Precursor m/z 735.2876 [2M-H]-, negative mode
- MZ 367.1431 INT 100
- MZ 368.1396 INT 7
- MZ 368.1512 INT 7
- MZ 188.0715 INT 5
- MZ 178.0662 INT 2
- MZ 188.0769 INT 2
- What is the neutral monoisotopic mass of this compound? 368.1485
- Based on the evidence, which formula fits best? C19H20N4O4
- Can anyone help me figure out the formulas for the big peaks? 188.0715 C11H10NO2-
- What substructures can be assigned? amide, benzene ring
- Any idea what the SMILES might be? Cc1cc(C)cc(C(=O)NCC(=O)Nc2cc(C(N)=O)cc(C(N)=O)c2)c1
- MS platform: Bruker timsTOF Pro 2
- Which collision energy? 40 eV
- CCS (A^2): 262.3
